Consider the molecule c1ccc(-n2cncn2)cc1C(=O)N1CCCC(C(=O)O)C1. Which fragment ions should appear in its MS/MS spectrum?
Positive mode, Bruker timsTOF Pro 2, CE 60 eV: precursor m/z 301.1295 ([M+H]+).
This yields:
[90.0344, 1000] C6H4N+; [117.0456, 664]; [144.0566, 465] C8H6N3+; [145.0406, 203]; [172.0520, 133] C9H6N3O+; [75.0235, 77] C6H3+; [89.0389, 54] C7H5+; [135.0561, 26]; [74.0158, 23] C6H2+; [84.0813, 21] C5H10N+; [91.0543, 21]; [201.0788, 21] C10H9N4O+
CCS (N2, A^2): 171.4
